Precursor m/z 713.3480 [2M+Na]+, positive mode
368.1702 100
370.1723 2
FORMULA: C17H23N5O3
FRAGMENTS: 368.1702 C17H23N5NaO3+
SMILES: Cn1c(=O)ccn(CC(=O)N2CCCCC2Cn2cc(C)cn2)c1=O
INSTRUMENT: Bruker timsTOF Pro 2
COLLISION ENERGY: 20/40/60 eV combined
